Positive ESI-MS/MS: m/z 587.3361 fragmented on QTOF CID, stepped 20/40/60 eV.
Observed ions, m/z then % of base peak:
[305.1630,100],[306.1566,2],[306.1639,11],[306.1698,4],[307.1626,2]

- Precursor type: [2M+Na]+
- Chemical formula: C18H22N2O
- MS2 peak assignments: 305.1630 C18H22N2NaO+
